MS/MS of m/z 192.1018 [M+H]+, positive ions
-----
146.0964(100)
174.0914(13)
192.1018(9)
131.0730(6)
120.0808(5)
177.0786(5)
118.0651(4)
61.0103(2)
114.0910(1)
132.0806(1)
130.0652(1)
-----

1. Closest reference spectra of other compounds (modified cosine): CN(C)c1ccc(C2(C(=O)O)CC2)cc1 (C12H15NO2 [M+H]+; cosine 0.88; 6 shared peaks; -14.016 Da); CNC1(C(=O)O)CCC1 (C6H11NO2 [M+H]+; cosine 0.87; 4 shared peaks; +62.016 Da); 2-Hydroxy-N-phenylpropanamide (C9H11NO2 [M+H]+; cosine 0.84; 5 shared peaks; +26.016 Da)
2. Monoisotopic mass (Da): 191.0946
3. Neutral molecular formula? C11H13NO2
4. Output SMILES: C(=O)(O)C1Cc2ccccc2N(C)C1
5. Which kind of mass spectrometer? Orbitrap ID-X
6. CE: NCE 30%
